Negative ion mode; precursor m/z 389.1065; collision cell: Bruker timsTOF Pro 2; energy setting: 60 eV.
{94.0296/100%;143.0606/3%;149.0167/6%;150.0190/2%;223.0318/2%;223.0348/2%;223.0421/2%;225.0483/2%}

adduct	[M-H]-
neutral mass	390.1150
candidate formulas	C15H21Cl2FN6O (0.0 ppm), C21H18N4O2S (-3.3 ppm), C12H25F2N4O2PS2 (+3.4 ppm), C10H21ClF2N8O2S (-6.9 ppm); 163 CHNOPSFCl formulas within 10 ppm
formula	C21H18N4O2S
precursor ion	C21H17N4O2S-
fragments	149.0167 C7H5N2S-; 94.0296 C5H4NO-
rdbe	15
smiles	O=C(NCCn1ccccc1=O)c1cn(-c2ccccc2)nc1-c1cccs1
